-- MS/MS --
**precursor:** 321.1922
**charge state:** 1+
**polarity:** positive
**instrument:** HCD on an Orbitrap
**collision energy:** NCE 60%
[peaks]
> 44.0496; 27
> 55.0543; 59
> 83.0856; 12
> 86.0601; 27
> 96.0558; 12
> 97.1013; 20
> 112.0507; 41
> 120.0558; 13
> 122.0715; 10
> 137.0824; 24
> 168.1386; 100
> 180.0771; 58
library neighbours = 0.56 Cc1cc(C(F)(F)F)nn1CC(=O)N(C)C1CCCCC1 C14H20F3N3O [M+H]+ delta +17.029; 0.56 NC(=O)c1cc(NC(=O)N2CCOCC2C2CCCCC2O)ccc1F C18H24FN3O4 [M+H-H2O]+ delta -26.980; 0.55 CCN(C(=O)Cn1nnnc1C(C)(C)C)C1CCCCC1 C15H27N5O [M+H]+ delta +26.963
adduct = [M+H]+
formula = C16H24N4O3
fragments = 180.0771 C8H10N3O2+, 168.1386 C10H18NO+, 137.0824 C6H9N4+, 112.0507 C4H6N3O+, 97.1013 C7H13+, 86.0601 C4H8NO+, 55.0543 C4H7+, 44.0496 C2H6N+
smiles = COC(=O)c1nccc(NCCNC(=O)CC2CCCCC2)n1
